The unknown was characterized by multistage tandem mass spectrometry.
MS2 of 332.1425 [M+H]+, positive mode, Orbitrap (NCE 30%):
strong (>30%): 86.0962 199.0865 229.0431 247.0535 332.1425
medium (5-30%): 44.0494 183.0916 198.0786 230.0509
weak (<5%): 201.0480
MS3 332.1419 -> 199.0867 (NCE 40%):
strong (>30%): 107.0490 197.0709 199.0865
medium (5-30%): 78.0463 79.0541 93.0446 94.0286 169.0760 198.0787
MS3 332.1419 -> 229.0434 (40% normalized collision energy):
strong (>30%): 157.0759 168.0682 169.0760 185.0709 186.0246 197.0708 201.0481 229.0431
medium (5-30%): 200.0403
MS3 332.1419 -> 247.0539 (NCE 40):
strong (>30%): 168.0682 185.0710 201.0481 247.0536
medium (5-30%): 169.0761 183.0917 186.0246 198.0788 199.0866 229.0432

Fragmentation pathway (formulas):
C17H22N3O2S+ -(C5H13NO)-> C12H9N2OS+
C17H22N3O2S+ -(C5H11N)-> C12H11N2O2S+
Q: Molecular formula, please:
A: C17H21N3O2S
Q: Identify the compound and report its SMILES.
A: CCCCN1CN(c2ccc(C)cc2)c2ncccc2S1(=O)=O
Q: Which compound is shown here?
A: 2-BUTYL-4-(4-METHYLPHENYL)-3,4-DIHYDRO-2H-PYRIDO[2,3-E][1,2,4]THIADIAZINE 1,1-DIOXIDE
